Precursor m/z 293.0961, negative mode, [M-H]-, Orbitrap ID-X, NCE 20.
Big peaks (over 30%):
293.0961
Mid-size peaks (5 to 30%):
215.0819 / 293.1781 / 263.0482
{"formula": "C14H18N2O3S", "smiles": "CC1CC1C(=O)Nc1ccc(C(=O)N=S(C)(C)=O)cc1"}
